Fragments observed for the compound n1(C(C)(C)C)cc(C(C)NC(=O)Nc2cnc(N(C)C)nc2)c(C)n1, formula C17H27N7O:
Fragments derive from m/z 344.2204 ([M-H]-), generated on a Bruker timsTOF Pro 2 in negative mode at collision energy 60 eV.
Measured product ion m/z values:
[121.0520,112] C5H5N4-
[122.0603,1000]
[137.0821,78] C6H9N4-
